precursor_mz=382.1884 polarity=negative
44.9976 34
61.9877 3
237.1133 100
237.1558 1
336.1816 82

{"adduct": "[M+HCOO]-", "formula": "C19H23N5O", "precursor_ion": "C20H24N5O3-", "neutral_losses": "CH2O2 (formic acid from the adduct) to 336.1816", "rdbe": "11", "name": "N-BUTYL-2-{5,7-DIMETHYL-2-PHENYL-[1,2,4]TRIAZOLO[1,5-A]PYRIMIDIN-6-YL}ACETAMIDE", "smiles": "CCCCNC(=O)Cc1c(C)nc2nc(-c3ccccc3)nn2c1C", "instrument": "Orbitrap ID-X", "collision_energy": "NCE 20"}
